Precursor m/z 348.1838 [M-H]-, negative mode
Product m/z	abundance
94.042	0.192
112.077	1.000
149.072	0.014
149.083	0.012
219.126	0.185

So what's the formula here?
C20H23N5O
Main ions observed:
219.126 C11H15N4O-; 112.077 C6H10NO-; 94.042 C4H4N3-
SMILES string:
C1(NC(=O)CCc2c[nH]c3ccccc23)CCN(c2ncccn2)CC1
Name:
3-(1H-indol-3-yl)-N-[1-(pyrimidin-2-yl)piperidin-4-yl]propanamide
Which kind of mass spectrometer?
Bruker timsTOF Pro 2
Which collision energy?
40 eV
Collision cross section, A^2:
184.8
